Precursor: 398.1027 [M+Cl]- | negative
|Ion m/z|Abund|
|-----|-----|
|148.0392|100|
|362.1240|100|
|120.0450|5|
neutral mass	363.1331
formula	C19H17N5O3
fragments	120.0450 C7H6NO-
groups	amide, benzene ring, pyridine, pyrazole
smiles	Cn1nc(-c2cccnc2)cc1CNC(=O)Cn1c(=O)oc2ccccc21
instrument	Orbitrap ID-X
collision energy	20% (normalized)
